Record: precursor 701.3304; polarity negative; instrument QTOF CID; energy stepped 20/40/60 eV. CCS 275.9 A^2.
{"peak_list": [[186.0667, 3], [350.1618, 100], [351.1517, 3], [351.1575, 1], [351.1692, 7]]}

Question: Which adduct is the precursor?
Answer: [2M-H]-
Question: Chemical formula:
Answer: C19H21N5O2
Question: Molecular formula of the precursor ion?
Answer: C38H41N10O4-
Question: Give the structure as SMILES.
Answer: O=C(NC1CC(Cn2ccnc2)CC1O)c1ccc(-c2c[nH]cn2)cc1
